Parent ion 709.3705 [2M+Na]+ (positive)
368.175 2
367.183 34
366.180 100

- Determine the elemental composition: C19H25N3O3
- Fragment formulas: 366.180 C19H25N3NaO3+
- Which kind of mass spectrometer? Bruker timsTOF Pro 2
- Collision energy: 40 eV
- CCS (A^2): 271.7
